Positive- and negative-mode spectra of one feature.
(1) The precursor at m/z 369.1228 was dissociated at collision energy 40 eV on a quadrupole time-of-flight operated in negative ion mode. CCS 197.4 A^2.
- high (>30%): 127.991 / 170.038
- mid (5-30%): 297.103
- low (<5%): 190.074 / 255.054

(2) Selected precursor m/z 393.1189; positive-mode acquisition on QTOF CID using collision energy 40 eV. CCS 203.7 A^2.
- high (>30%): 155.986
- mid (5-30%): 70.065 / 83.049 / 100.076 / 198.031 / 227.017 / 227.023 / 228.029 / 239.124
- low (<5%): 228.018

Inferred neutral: 370.1301 from 369.1228 as [M-H]-; 370.1297 from 393.1189 as [M+Na]+
What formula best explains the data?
C17H23ClN2O5
Major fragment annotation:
from the [M+Na]+ precursor, 155.986 C6H3ClNO2+, 100.076 C5H10NO+, 83.049 C5H7O+, 70.065 C4H8N+
Assigned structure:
CC(C)Oc1ncc(C(=O)N(CCC(=O)O)C2CCOCC2)cc1Cl
